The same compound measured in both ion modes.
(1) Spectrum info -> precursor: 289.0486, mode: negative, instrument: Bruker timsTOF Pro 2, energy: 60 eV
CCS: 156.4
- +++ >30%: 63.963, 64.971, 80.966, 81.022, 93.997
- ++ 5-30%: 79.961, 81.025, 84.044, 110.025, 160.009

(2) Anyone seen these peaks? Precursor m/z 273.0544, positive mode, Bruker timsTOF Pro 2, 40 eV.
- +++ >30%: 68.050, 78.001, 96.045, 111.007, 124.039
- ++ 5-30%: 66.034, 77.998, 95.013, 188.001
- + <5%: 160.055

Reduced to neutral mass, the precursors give 290.0559 from 289.0486 as [M-H]-, 290.0577 from 273.0544 as [M+H-H2O]+.
{"formula": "C10H14N2O6S", "fragments": "from the [M-H]- precursor, 110.025 C5H4NO2-, 93.997 CH4NO2S-, 84.044 C4H6NO-, 64.971 HO2S-, 63.963 O2S-", "smiles": "CNS(=O)(=O)c1ccc(C(=O)NCCCC(=O)O)o1"}
